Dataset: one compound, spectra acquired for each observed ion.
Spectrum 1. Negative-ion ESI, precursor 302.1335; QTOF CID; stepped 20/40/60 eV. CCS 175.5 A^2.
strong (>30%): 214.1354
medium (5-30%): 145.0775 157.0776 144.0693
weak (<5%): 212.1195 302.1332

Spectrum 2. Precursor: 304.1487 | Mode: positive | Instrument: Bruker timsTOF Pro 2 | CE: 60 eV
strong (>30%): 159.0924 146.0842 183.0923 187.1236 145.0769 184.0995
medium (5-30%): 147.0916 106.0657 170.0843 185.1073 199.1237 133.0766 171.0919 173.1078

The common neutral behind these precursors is 303.1408 from 302.1335 as [M-H]-; 303.1414 from 304.1487 as [M+H]+.
Formula: C16H21N3OS
Fragments: from the [M+H]+ precursor, 187.1236 C12H15N2+; 183.0923 C12H11N2+; 159.0924 C10H11N2+; 146.0842 C9H10N2+; 145.0769 C9H9N2+
Smiles: CSCC(=O)N1CCCC(c2nc3cc(C)ccc3[nH]2)C1
